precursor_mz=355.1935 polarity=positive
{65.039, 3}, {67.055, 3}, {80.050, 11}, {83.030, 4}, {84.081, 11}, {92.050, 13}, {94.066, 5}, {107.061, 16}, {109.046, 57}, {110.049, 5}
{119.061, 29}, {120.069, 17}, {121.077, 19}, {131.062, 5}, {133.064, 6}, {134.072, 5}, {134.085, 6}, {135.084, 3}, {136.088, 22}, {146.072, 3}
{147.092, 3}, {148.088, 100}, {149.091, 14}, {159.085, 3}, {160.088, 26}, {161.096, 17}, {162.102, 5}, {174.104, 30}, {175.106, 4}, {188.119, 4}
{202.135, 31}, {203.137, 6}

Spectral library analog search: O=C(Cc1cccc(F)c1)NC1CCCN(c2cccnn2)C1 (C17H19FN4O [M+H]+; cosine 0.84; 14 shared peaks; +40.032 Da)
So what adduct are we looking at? [M+H]+
Monoisotopic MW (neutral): 354.1856
Which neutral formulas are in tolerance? C20H23FN4O (+1.8 ppm), C12H22N10O3 (-4.0 ppm), C20H26N4S (-4.5 ppm); 46 CHNOPSFCl formulas within 10 ppm
Suggest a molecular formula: C20H23FN4O
Diagnostic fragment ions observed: 109.046 = fluorobenzyl
Propose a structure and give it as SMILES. O=C(Cc1ccccc1F)NCC1CCCN1c1ncnc2c1CCC2
MS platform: Bruker timsTOF Pro 2
Which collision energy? 60 eV
CCS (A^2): 175.8
